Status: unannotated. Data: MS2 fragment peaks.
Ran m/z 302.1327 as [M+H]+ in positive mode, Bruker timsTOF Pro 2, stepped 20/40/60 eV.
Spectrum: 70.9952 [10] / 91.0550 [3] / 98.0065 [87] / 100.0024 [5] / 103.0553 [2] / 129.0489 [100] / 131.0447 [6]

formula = C16H19N3OS
rdbe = 9
groups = urea; benzene ring; thiazole
smiles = CN(Cc1cscn1)C(=O)NCC1(c2ccccc2)CC1
